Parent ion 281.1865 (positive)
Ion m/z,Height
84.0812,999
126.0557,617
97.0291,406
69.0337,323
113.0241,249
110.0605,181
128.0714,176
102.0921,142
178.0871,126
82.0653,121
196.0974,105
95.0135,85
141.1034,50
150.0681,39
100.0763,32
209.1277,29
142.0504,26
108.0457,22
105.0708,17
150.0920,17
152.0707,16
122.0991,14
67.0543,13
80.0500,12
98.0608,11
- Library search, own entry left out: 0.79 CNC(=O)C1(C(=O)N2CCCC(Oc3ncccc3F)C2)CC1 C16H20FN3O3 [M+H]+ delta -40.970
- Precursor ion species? [M+H]+
- Formula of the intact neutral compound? C15H24N2O3
- Key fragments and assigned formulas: 126.0557 C6H8NO2+, 97.0291 C5H5O2+, 84.0812 C5H10N+
- Functional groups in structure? amide, piperidine
- Structure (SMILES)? CNC(=O)C1(C(=O)N2CCCC(OCC3CC3)C2)CC1
- Instrument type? Bruker timsTOF Pro 2
- Collision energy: 40 eV
- CCS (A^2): 164.0
